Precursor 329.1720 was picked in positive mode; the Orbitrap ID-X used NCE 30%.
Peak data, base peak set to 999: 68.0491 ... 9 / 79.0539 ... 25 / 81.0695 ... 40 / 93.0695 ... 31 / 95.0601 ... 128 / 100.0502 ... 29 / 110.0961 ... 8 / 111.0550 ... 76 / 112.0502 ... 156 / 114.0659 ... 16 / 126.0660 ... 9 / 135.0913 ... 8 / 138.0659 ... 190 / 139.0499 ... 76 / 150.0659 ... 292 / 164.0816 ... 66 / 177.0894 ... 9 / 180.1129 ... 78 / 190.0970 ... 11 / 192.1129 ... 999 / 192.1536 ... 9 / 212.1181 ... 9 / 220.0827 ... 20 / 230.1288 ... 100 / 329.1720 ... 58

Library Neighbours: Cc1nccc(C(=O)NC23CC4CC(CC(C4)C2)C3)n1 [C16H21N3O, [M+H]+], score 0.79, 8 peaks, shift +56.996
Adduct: [M+H]+
Formula: C16H20N6O2
Rdbe: 10
Smiles: Cc1ccnc(C(=O)N2CCC(C3CC3)C2c2n[nH]c(=O)n2C)n1
